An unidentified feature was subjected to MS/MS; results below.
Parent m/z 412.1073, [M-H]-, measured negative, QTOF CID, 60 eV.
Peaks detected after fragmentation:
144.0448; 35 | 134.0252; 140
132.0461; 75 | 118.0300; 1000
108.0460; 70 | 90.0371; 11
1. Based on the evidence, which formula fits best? C21H20ClN3O4
2. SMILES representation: O=C1Nc2ccccc2OC1CC(=O)N1CCN(C(=O)c2cccc(Cl)c2)CC1
